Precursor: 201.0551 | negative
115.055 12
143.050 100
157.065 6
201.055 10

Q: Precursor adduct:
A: [M-H]-
Q: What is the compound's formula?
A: C12H10O3
Q: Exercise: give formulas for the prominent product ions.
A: 157.065 C11H9O-; 143.050 C10H7O-; 115.055 C9H7-
Q: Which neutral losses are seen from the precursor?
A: CO2 (carbon dioxide) to 157.065
Q: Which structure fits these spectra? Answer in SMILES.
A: OC(=O)COc1ccc2ccccc2c1
Q: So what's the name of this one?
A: 2-Naphthoxyacetic acid
Q: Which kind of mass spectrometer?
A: Orbitrap ID-X
Q: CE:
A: merged NCE 15/20/60
